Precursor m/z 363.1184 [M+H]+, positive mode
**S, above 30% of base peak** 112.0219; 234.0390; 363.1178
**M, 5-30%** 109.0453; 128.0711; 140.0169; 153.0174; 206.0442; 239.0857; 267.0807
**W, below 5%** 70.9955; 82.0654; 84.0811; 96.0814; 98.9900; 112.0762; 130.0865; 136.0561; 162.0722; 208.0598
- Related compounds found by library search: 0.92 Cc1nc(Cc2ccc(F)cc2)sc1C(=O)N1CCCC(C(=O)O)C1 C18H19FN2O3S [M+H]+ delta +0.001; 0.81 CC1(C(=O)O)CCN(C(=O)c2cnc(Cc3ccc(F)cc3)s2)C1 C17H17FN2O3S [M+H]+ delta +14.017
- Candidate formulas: C12H25Cl2FN4OS (+0.3 ppm), C19H23O3PS (+1.6 ppm), C12H18F4N2O6 (+2.8 ppm), C18H19FN2O3S (+3.0 ppm), C9H18F3N6O4P (+8.8 ppm); 115 CHNOPSFCl formulas within 10 ppm
- Best-fit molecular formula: C18H19FN2O3S
- MS2 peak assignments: 267.0807 C12H15N2O3S+, 234.0390 C12H9FNOS+, 206.0442 C11H9FNS+, 128.0711 C6H10NO2+, 112.0219 C5H6NS+
- Structure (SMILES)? c1(C)nc(Cc2ccc(F)cc2)sc1C(=O)N1CCC(C)(C(=O)O)C1
- MS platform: Bruker timsTOF Pro 2
- Collision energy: 40 eV
- CCS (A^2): 187.7
